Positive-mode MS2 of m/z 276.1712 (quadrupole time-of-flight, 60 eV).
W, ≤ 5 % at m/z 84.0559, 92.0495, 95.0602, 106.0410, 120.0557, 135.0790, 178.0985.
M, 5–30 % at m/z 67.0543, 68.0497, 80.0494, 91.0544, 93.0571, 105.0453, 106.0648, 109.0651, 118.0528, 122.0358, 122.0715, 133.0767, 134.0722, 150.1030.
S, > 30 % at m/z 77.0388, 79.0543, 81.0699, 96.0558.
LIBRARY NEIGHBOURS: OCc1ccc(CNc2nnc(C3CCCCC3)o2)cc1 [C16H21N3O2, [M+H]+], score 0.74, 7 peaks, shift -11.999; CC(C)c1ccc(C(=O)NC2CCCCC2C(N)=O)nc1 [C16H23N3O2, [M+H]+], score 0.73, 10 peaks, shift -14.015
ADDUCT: [M+H]+
FORMULA: C15H21N3O2
FRAGMENTS: 150.1030 C8H12N3+; 122.0715 C6H8N3+; 122.0358 C5H4N3O+; 109.0651 C7H9O+; 96.0558 C4H6N3+; 81.0699 C6H9+; 79.0543 C6H7+; 77.0388 C6H5+
NAME: N-[5-(oxan-3-yl)-1H-pyrazol-3-yl]bicyclo[3.1.0]hexane-6-carboxamide
SMILES: O=C(Nc1cc(C2CCCOC2)[nH]n1)C1C2CCCC21
